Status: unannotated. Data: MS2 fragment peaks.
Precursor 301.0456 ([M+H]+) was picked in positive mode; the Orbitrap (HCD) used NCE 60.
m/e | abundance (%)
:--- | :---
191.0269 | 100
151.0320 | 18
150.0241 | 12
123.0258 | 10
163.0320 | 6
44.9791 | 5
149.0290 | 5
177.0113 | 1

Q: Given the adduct [M+H]+, what is the neutral mass? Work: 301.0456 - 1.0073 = 300.0383 Da.
Got 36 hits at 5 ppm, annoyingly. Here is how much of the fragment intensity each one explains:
C12H10F2N2O3S +1.0 ppm, 100%
C15H12N2OS2 -2.6 ppm, 100%
C9H11F3N2O4S -2.8 ppm, 96%
C7H11ClF2N6OS +3.9 ppm, 100%
C15H9FN2O2S +4.8 ppm, 100%
Candidate C15H12N2OS2 preferred (-2.6 ppm, RDBE 11); candidates such as C12H10F2N2O3S achieve the same coverage only with more heteroatom kinds.
Identify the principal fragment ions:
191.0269 C9H7N2OS+, loss of C6H6S
163.0320 C8H7N2S+, loss of C7H6OS
151.0320 C7H7N2S+, loss of C8H6OS
150.0241 C7H6N2S+, loss of C8H7OS
149.0290 C8H7NS+, loss of C7H6NOS
123.0258 C7H7S+, loss of C8H6N2OS
44.9791 CHS+, loss of C14H12N2OS
Match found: C15H12N2OS2 / c1cc2scnc2cc1NC(=O)CSc1ccccc1
